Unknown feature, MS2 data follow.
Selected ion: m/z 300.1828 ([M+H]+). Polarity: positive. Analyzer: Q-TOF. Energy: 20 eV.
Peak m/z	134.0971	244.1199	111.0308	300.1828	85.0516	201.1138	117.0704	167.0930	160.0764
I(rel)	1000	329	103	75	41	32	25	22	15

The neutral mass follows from [M+H]+ as 300.1828 - 1.0073 = 299.1755 Da.
Got 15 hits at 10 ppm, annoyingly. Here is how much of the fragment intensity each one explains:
C13H22FN5O2 -0.8 ppm, 76%
C8H23ClFN9 +2.1 ppm, 94%
C16H21N5O +3.1 ppm, 100%
C16H29NS2 +4.6 ppm, 93%
C15H25NO5 +7.5 ppm, 88%
The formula C16H21N5O best accounts for the observed fragments, at +3.1 ppm and RDBE 9.
Main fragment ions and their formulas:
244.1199 C12H14N5O+, loss of butene (C4H8)
134.0971 C9H12N+, loss of C7H10N4O
111.0308 C3H3N4O+, loss of C13H19N
85.0516 C2H5N4+, loss of C14H17NO
Observed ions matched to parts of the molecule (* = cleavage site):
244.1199 *n1cnc(NC(=O)NC2(c3ccccc3)CC2)n1
134.0971 *NC1(c2ccccc2)CC1
111.0308 *C(=O)Nc1ncn(*)n1
85.0516 *Nc1ncn(*)n1
Identification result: 1-(1-tert-butyl-1H-1,2,4-triazol-3-yl)-3-(1-phenylcyclopropyl)urea (C16H21N5O) with SMILES CC(C)(C)n1cnc(NC(=O)NC2(c3ccccc3)CC2)n1.
